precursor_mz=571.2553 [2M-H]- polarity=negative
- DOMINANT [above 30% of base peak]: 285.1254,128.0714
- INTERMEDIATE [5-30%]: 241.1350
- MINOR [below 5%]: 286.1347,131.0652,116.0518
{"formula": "C16H18N2O3", "smiles": "O=C(O)C1CCCN(C(=O)Cn2ccc3ccccc32)C1", "instrument": "Bruker timsTOF Pro 2", "collision_energy": "20/40/60 eV combined", "ccs": "235.5"}
